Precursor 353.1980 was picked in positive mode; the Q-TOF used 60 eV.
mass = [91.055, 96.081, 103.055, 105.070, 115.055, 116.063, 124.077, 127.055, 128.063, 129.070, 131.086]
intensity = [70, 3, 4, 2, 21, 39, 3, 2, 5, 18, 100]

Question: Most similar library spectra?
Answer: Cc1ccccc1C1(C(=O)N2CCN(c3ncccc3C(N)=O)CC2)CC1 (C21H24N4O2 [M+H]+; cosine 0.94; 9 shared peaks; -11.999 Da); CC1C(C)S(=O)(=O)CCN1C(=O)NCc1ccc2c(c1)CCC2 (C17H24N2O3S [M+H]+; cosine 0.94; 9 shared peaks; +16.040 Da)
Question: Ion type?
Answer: [M+H]+
Question: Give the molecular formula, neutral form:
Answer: C20H24N4O2
Question: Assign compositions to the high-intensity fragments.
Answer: 131.086 C10H11+, 116.063 C9H8+, 91.055 C7H7+
Question: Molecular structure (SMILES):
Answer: Cc1noc(C2CC(=O)N(C3CN(Cc4cccc5c4CCC5)C3)C2)n1
